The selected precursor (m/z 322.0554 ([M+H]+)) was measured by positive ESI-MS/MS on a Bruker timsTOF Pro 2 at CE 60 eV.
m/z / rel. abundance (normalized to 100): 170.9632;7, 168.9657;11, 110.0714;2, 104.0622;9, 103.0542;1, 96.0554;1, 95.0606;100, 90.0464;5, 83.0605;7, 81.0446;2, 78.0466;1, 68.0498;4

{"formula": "C14H16BrN3O", "fragments": "168.9657 C7H6Br+, 104.0622 C8H8+, 95.0606 C5H7N2+, 90.0464 C7H6+, 83.0605 C4H7N2+", "smiles": "Cn1nccc1CNC(=O)CCc1ccc(Br)cc1"}
